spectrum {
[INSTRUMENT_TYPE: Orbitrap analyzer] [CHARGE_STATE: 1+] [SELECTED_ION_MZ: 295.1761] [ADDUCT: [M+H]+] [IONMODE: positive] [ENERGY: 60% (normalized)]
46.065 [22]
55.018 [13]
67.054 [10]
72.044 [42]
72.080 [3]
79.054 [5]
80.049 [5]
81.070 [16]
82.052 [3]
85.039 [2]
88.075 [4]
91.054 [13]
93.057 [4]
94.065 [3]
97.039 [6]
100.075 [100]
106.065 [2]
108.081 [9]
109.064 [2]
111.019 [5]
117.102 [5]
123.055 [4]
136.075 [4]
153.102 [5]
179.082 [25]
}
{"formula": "C14H22N4O3", "smiles": "CN(C)C(=O)CCNC(=O)Nc1noc2c1CCCCC2"}
